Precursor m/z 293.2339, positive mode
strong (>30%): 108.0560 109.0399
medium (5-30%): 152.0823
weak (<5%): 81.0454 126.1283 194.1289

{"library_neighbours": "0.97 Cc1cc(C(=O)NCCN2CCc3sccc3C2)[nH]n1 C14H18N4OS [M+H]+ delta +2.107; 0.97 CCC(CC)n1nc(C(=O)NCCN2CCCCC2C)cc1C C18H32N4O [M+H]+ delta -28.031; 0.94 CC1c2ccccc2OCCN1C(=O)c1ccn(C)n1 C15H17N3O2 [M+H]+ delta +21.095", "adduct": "[M+H]+", "formula": "C16H28N4O", "smiles": "CCCN(CCN1CCCCCC1)C(=O)c1n[nH]cc1C", "instrument": "Bruker timsTOF Pro 2", "collision_energy": "60 eV", "ccs": "172.3"}
